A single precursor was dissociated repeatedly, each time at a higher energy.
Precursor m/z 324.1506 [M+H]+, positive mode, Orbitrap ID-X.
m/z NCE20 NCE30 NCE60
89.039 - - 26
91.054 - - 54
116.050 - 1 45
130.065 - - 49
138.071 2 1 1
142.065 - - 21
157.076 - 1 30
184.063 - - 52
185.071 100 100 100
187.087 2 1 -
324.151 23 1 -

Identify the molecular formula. C19H18FN3O. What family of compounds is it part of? Organooxygen compounds / Ethers. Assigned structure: Fc1ccccc1CCNCc1cccc(Oc2ncccn2)c1.
